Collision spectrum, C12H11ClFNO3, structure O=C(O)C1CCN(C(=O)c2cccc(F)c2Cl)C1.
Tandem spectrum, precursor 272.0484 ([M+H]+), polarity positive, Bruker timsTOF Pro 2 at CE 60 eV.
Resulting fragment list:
156.9916   35 / 147.0017   2 / 128.9908   100 (C6H3ClF+) / 108.9846   45 / 94.0215   5 (C6H3F+) / 93.0140   6 (C6H2F+) / 74.0159   7
Ion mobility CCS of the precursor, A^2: 153.3
